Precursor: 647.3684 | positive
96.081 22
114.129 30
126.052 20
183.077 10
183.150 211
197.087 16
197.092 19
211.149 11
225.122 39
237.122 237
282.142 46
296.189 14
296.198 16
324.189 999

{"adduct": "[2M+H]+", "neutral_mass": "323.1821", "formula": "C14H24F3N3O2", "fragments": "324.189 C14H25F3N3O2+; 237.122 C10H16F3N2O+; 183.150 C10H19N2O+; 114.129 C7H16N+", "groups": "amide; lactam; tertiary amine; piperazine; trifluoromethyl", "smiles": "CC(C)N1C(=O)CN(CC(=O)N(C)CC(F)(F)F)CC1(C)C", "instrument": "Bruker timsTOF Pro 2", "collision_energy": "stepped 20/40/60 eV", "ccs": "242.1"}
